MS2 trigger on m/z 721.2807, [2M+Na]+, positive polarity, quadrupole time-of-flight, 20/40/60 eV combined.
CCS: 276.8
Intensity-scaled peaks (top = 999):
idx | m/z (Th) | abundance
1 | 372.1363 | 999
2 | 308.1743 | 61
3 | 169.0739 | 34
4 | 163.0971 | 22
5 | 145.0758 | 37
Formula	C17H23N3O3S
Precursor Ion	C34H46N6NaO6S2+
Fragments	169.0739 C9H10N2Na+, 145.0758 C9H9N2+
Rdbe	8
Smiles	Cc1cccn2cc(CS(=O)(=O)C(C)C(=O)NC3CCCC3)nc12
